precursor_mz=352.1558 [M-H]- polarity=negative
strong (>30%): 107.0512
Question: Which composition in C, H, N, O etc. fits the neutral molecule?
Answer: C21H23NO4
Question: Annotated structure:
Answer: Cc1ccc(OCC(=O)N2CCC(C(=O)O)(c3ccccc3)CC2)cc1
Question: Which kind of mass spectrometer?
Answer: Bruker timsTOF Pro 2
Question: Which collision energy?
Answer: 20 eV
Question: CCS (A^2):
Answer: 191.5
